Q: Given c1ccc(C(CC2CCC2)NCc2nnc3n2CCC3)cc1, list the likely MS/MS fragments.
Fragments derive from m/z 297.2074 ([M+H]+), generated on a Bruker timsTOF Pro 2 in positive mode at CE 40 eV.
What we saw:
s above 30% of base peak: 91.055 [C7H7+], 110.072 [C5H8N3+], 122.072 [C6H8N3+], 139.099 [C6H11N4+] | m 5-30%: 117.071 [C9H9+] | w below 5%: 81.071 [C6H9+], 82.041 [C3H4N3+]
Collision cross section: 173.5
